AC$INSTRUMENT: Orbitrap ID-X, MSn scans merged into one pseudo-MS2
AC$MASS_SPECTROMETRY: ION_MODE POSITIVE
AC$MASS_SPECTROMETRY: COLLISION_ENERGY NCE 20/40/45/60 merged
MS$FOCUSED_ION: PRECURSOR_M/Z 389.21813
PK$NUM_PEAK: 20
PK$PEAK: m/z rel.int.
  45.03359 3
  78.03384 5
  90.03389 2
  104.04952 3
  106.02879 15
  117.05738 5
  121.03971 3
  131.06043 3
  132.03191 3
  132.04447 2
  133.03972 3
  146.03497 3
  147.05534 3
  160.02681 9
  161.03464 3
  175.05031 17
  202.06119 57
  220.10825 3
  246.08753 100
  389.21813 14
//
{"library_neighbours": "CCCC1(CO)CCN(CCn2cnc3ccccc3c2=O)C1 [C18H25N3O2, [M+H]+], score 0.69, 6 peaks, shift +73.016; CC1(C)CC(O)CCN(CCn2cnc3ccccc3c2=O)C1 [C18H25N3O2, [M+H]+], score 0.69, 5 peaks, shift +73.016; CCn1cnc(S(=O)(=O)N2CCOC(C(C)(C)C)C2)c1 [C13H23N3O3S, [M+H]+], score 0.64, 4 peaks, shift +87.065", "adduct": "[M+H]+", "candidate_formulas": "C20H28N4O4 (-0.5 ppm), C12H32N6O6S (+1.2 ppm), C14H34Cl2N6O2 (-3.0 ppm); 36 CHNOPSFCl formulas within 5 ppm", "formula": "C20H28N4O4", "smiles": "O=C(NCC1(O)CCCCCC1)Nc1ccc2nc(N3CCOCC3)oc2c1", "name": "1-[(1-hydroxycycloheptyl)methyl]-3-[2-(morpholin-4-yl)-1,3-benzoxazol-6-yl]urea"}
